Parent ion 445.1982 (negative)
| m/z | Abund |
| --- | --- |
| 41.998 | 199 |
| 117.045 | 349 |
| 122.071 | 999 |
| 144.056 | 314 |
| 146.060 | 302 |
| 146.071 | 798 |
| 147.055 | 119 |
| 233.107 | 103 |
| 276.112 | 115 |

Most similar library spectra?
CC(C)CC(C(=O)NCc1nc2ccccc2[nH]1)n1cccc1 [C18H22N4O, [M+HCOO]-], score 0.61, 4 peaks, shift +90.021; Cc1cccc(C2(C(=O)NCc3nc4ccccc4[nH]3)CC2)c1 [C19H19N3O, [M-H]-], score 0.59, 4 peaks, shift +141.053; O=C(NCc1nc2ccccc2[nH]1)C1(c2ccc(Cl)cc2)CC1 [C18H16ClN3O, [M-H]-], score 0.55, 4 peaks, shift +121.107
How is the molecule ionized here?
[M+HCOO]-
Possible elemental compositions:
C19H32ClF3O3 (+2.0 ppm), C19H29FN2O6 (-2.4 ppm), C23H24N6O (-2.9 ppm); 42 CHNOPSFCl formulas within 5 ppm
Formula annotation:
C23H24N6O
Fragmentation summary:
146.071 C8H8N3-, 144.056 C8H6N3-, 122.071 C6H8N3-, 117.045 C7H5N2-, 41.998 CNO-
What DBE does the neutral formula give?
15
Functional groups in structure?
amide; benzene ring; imidazole; pyrimidine
Resolved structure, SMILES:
Cc1cc(C)nc(NC(Cc2ccccc2)C(=O)NCc2nc3ccccc3[nH]2)n1
Instrument:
Orbitrap ID-X
Collision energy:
60% (normalized)
